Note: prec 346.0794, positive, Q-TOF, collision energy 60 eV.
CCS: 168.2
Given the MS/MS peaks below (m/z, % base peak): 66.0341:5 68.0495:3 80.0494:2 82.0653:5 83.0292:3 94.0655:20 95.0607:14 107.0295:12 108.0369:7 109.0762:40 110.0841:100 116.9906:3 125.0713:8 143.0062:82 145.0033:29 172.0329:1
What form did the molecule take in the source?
[M+H]+
Which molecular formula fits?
C14H17ClFN3O2S
Annotated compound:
N-[(2-chloro-4-fluorophenyl)methyl]-N,1,3,5-tetramethyl-1H-pyrazole-4-sulfonamide
Structure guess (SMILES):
Cc1nn(C)c(C)c1S(=O)(=O)N(C)Cc1ccc(F)cc1Cl
